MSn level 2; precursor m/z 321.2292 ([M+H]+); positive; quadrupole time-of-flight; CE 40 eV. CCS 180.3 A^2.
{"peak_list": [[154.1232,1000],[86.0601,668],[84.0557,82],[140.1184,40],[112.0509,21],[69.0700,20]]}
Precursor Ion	C17H29N4O2+
Formula	C17H28N4O2
Groups	amide; tertiary amine; morpholine; pyrazole
Smiles	CC(C)(C)n1cc(NC(=O)C2COCCN2C2CCCC2)cn1
Name	N-(1-tert-butyl-1H-pyrazol-4-yl)-4-cyclopentylmorpholine-3-carboxamide
